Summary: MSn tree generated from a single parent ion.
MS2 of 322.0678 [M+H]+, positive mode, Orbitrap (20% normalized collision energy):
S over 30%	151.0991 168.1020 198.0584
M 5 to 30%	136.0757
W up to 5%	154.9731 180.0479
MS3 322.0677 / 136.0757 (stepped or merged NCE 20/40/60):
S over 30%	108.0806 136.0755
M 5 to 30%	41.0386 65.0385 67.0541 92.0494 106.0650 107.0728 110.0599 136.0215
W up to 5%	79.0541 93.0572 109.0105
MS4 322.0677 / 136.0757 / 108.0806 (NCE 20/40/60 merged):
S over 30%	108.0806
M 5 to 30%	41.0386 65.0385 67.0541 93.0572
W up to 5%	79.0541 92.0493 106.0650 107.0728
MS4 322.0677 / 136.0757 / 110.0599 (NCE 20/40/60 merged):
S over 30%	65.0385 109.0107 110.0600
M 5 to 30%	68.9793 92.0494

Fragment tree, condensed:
C14H16N3O2S2+, minus C6H6N2OS2 gives C8H10NO+, minus CO gives C7H10N+
C14H16N3O2S2+, minus C6H6N2OS2 gives C8H10NO+, minus C2H2 gives C6H8NO+
- Molecular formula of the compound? C14H15N3O2S2
- 2D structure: COc1c(C)cnc(C[S+]([O-])c2nc3sccc3[nH]2)c1C
